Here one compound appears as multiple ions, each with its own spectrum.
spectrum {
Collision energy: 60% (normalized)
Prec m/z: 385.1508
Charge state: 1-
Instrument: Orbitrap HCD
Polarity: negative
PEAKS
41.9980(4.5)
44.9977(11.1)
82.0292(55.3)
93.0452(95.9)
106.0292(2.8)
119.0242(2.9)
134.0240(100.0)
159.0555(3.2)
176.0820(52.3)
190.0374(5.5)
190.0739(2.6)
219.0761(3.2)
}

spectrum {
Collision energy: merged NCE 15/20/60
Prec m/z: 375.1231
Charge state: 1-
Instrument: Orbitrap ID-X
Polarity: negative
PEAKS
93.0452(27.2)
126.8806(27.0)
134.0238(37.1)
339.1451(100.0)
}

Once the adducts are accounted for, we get 340.1526 from 385.1508 as [M+HCOO]-; 340.1537 from 375.1231 as [M+Cl]-.
{"formula": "C18H20N4O3", "fragments": "from the [M+Cl]- precursor, 339.1451 C18H19N4O3-; 93.0452 C5H5N2-", "smiles": "CCOc1ccc(NC(=O)N2CCN(c3cccnc3)C(=O)C2)cc1"}
